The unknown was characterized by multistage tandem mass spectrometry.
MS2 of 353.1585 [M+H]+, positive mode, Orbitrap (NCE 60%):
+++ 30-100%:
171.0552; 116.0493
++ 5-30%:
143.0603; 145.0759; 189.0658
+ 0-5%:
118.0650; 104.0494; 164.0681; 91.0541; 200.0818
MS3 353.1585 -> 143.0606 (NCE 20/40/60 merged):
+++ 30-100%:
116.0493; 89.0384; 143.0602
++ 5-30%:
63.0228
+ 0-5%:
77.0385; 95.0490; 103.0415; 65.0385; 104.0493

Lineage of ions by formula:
C17H20F3N4O+ -(C8H13F3N2O)-> C9H7N2+
1. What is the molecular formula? C17H19F3N4O
2. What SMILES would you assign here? O=C(NCC1CCN(CC(F)(F)F)C1)c1cncn1-c1ccccc1
